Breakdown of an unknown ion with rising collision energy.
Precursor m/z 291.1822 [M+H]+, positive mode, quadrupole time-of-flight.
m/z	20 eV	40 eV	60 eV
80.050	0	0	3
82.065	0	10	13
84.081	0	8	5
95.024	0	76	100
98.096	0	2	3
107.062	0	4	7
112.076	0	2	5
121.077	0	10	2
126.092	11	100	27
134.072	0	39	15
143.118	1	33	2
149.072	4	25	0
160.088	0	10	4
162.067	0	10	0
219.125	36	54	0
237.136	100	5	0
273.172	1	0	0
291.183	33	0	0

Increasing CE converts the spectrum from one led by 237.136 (C11H17N4O2+) to one led by 95.024 (C4H3N2O+).
fragments	237.136 C11H17N4O2+, 219.125 C11H15N4O+, 160.088 C9H10N3+, 149.072 C8H9N2O+, 143.118 C7H15N2O+, 134.072 C7H8N3+, 126.092 C7H12NO+, 95.024 C4H3N2O+
formula	C15H22N4O2
name	1-cyclobutyl-N-[(1-methyl-2-oxopiperidin-4-yl)methyl]-1H-pyrazole-5-carboxamide
smiles	CN1CCC(CNC(=O)c2ccnn2C2CCC2)CC1=O
